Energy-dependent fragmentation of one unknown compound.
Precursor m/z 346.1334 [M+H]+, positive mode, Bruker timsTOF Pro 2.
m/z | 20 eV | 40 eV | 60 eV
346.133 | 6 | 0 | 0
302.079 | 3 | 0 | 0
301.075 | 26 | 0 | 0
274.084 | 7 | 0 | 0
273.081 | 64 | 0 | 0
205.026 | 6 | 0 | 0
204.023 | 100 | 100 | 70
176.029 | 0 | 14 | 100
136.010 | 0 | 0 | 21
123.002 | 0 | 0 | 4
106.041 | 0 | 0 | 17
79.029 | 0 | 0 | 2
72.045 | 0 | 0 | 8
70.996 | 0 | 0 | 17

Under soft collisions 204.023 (C9H6N3OS+) leads; under hard collisions 176.029 (C8H6N3S+) leads.
- Dominant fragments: 301.075 C14H13N4O2S+; 273.081 C13H13N4OS+; 204.023 C9H6N3OS+; 176.029 C8H6N3S+; 136.010 C6H4N2S+
- Neutral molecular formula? C16H19N5O2S
- Structural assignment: c1ccnc(-c2nc(C)c(C(=O)N3CCCC3C(=O)N(C)C)s2)n1
